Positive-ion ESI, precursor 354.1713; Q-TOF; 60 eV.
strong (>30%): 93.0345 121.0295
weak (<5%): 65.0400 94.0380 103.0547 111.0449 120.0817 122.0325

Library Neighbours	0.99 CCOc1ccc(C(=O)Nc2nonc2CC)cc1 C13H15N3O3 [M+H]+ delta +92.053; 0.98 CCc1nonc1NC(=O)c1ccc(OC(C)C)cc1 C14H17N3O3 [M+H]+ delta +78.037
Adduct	[M+H]+
Neutral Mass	353.1627
Candidate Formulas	C21H23NO4 (+3.7 ppm), C18H27NO4S (-5.8 ppm), C8H23ClF3N9O (-7.3 ppm), C18H25ClFN3O (-8.5 ppm), C12H22F3N7S (+8.7 ppm); 50 CHNOPSFCl formulas within 10 ppm
Formula	C21H23NO4
Groups	carboxylic acid, amide, benzene ring
Name	(2R)-2-{[3-(cyclopentyloxy)phenyl]formamido}-3-phenylpropanoic acid
Smiles	c1ccccc1CC(NC(=O)c1cccc(OC2CCCC2)c1)C(=O)O
